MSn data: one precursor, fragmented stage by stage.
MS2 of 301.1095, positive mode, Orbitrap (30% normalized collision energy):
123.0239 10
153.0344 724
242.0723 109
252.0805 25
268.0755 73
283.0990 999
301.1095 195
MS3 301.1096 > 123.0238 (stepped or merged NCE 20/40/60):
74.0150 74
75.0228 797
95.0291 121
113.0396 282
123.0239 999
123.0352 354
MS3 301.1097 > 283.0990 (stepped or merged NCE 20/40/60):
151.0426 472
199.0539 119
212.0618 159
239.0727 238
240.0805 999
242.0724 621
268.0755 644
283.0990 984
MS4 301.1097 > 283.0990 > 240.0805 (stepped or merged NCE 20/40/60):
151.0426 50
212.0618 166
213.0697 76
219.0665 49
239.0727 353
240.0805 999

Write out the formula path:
C15H14FN4O2+ -(C8H10N4O)-> C7H4FO+
C15H14FN4O2+ -(H2O)-> C15H12FN4O+ -(C2H3O)-> C13H9FN4+
Adduct: [M+H]+
Formula: C15H13FN4O2
Smiles: COc1ccc(C(=O)Nc2cccn3c(C)nnc23)cc1F
Name: 3-FLUORO-4-METHOXY-N-{3-METHYL-[1,2,4]TRIAZOLO[4,3-A]PYRIDIN-8-YL}BENZAMIDE
